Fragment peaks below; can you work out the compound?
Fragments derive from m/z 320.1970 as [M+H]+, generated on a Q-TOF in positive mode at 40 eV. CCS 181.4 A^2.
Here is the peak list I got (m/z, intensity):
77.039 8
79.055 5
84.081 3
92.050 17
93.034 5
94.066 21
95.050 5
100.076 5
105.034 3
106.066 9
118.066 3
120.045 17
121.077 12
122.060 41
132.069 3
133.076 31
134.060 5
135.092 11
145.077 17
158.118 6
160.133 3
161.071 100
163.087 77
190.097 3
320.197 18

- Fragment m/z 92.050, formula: C6H6N+
- The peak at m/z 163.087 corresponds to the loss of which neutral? C8H15NO2
- Which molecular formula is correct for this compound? C17H25N3O3
- Does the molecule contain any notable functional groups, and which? amide; methoxy; morpholine; pyrimidine
- Structure, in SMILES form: COCC1CN(C(=O)c2cnc(C)nc2C2CC2)CC(C)(C)O1
